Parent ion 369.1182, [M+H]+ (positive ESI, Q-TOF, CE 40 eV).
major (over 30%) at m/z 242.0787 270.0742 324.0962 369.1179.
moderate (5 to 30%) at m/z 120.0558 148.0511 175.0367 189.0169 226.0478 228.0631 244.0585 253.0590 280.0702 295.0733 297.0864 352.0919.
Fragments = 352.0919 C16H13F3N3O3+; 324.0962 C15H13F3N3O2+; 280.0702 C13H9F3N3O+; 244.0585 C11H9F3NO2+; 228.0631 C11H9F3NO+; 226.0478 C11H7F3NO+; 189.0169 C8H4F3O2+; 148.0511 C7H6N3O+
Neutral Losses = H3N (ammonia) to 352.0919, CH3NO (formamide (or NH3 + CO)) to 324.0962
Formula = C16H15F3N4O3
Smiles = NC(=O)c1cnc(N2CCOC(c3cccc(OC(F)(F)F)c3)C2)cn1
